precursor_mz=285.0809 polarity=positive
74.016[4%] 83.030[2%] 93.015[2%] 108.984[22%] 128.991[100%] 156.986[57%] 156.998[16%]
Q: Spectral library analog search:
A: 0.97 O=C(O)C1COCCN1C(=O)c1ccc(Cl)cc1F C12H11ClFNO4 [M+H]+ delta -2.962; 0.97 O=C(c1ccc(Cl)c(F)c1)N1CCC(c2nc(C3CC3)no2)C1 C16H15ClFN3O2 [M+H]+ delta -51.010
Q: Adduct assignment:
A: [M+H]+
Q: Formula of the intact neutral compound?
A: C13H14ClFN2O2
Q: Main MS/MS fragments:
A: 156.986 C7H3ClFO+, 128.991 C6H3ClF+, 108.984 C6H2Cl+
Q: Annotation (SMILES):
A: NC(=O)C1CCN(C(=O)c2ccc(Cl)cc2F)CC1
Q: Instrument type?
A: Bruker timsTOF Pro 2
Q: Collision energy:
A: 60 eV
Q: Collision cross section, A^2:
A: 236.0
